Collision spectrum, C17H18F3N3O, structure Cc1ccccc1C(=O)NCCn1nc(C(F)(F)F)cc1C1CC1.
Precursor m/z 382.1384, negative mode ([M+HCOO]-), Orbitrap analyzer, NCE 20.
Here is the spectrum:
(44.998,999); (61.988,40); (175.048,568); (336.132,637)
